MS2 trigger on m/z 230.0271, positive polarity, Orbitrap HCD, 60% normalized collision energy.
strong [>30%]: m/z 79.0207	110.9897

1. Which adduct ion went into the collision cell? [M+H-H2O]+
2. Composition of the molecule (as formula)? C12H9NO3S
3. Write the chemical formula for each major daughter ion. 110.9897 C5H3OS+
4. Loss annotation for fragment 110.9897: C7H5NO
5. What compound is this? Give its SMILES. O=C(O)c1cccc(NC(=O)c2cccs2)c1
